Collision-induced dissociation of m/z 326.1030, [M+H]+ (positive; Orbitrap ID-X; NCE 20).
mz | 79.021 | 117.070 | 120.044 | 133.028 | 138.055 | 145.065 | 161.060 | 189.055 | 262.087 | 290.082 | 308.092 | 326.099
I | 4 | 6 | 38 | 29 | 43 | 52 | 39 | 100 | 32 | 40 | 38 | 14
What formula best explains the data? C18H15NO5
Which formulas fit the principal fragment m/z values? 290.082 C18H12NO3+, 189.055 C11H9O3+, 161.060 C10H9O2+, 145.065 C10H9O+, 138.055 C7H8NO2+
Which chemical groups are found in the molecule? carboxylic acid; lactone; amide; benzene ring
Identify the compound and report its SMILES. CC1(C(=O)Nc2ccccc2C(=O)O)Cc2ccccc2C(=O)O1
